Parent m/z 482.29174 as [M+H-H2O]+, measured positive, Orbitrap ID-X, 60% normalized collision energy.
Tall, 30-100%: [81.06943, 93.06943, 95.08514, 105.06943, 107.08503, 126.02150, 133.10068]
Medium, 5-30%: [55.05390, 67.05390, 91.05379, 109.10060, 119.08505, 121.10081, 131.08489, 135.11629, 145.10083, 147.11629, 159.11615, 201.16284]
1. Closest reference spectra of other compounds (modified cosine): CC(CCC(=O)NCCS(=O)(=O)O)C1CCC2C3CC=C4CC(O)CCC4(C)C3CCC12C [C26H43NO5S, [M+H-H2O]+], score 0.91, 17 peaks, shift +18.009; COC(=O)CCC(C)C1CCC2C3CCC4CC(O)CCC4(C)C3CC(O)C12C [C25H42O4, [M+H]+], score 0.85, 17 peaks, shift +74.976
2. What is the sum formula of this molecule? C26H45NO6S
3. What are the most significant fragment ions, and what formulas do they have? 126.02150 C2H8NO3S+; 107.08503 C8H11+; 93.06943 C7H9+
4. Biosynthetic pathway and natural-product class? Terpenoids > Steroids
5. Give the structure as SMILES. CC(CCC(=O)NCCS(=O)(=O)O)C1CCC2C3C(O)CC4CC(O)CCC4(C)C3CCC12C
6. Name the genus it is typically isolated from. Homo
